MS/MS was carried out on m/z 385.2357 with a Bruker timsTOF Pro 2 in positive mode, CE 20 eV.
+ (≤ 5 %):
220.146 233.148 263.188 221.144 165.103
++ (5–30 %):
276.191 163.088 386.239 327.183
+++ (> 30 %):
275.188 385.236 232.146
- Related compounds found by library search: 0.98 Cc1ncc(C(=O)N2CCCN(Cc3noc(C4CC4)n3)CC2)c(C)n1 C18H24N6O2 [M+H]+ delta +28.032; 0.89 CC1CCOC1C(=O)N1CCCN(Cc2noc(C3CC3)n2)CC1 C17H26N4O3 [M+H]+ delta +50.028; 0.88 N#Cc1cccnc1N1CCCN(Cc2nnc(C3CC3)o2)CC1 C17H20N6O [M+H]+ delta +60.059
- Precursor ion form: [M+H]+
- Neutral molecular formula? C20H28N6O2
- What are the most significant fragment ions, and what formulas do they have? 275.188 C15H23N4O+, 232.146 C13H18N3O+, 163.088 C9H11N2O+
- What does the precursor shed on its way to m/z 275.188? C5H6N2O
- Proposed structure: Cc1ncc(C(=O)N2CCCN(Cc3noc(C4CC4)n3)CC2)c(C(C)C)n1
- What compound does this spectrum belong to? 1-[(5-cyclopropyl-1,2,4-oxadiazol-3-yl)methyl]-4-[2-methyl-4-(propan-2-yl)pyrimidine-5-carbonyl]-1,4-diazepane
